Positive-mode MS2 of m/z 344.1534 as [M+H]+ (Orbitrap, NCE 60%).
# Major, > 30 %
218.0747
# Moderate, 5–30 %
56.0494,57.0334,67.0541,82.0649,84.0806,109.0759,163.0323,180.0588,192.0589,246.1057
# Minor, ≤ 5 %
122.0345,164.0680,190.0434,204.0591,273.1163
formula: C17H21N5OS
smiles: CCc1nc(C2CCCCN2c2ncnc3sc(C)c(C)c23)no1
